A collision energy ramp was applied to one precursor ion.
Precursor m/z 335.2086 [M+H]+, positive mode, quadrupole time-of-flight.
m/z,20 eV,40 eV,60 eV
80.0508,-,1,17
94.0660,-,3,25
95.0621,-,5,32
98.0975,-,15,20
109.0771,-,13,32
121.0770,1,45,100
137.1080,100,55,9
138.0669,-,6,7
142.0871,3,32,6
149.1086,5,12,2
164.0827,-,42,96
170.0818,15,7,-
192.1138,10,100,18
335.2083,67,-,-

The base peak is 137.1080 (C8H13N2+) when the collision energy is low and 121.0770 (C7H9N2+) when it is high.
Fragments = 192.1138 C10H14N3O+; 170.0818 C8H12NO3+; 164.0827 C8H10N3O+; 149.1086 C9H13N2+; 142.0871 C7H12NO2+; 137.1080 C8H13N2+; 121.0770 C7H9N2+; 109.0771 C6H9N2+
Formula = C17H26N4O3
Smiles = CC1CC(C(=O)O)CN(C(=O)NCc2c(C3CCC3)cnn2C)C1
Name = 1-{[(4-cyclobutyl-1-methyl-1H-pyrazol-5-yl)methyl]carbamoyl}-5-methylpiperidine-3-carboxylic acid
